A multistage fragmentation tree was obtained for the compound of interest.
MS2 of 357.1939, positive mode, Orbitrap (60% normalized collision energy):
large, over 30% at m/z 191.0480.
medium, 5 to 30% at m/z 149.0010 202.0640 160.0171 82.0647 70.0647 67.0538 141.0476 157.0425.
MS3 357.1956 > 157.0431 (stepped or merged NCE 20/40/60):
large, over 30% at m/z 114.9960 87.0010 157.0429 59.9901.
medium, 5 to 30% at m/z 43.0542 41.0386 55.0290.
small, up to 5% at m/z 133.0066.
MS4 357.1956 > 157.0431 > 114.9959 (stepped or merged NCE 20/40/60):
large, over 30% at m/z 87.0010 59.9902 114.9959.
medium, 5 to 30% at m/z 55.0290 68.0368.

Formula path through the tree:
C16H29N4O3S+ -(C10H20N2O2)-> C6H9N2OS+ -(C3H6)-> C3H3N2OS+
Adduct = [M+H]+
Formula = C16H28N4O3S
Class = Piperidines / Piperidinecarboxylic acids and derivatives
Name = N-(BUTAN-2-YL)-1-{[1-(PROPAN-2-YL)-1H-IMIDAZOL-4-YL]SULFONYL}PIPERIDINE-4-CARBOXAMIDE
Smiles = CCC(C)NC(=O)C1CCN(S(=O)(=O)c2cn(C(C)C)cn2)CC1
